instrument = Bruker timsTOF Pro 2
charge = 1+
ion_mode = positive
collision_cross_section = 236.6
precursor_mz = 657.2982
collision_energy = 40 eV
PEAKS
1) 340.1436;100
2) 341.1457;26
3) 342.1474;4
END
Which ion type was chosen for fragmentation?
[2M+Na]+
What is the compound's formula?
C17H20FN3O2
Assign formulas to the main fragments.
340.1436 C17H20FN3NaO2+
